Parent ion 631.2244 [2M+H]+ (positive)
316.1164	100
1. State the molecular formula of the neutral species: C15H16F3NO3
2. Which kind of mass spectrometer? Bruker timsTOF Pro 2
3. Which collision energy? 20 eV
4. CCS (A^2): 226.1
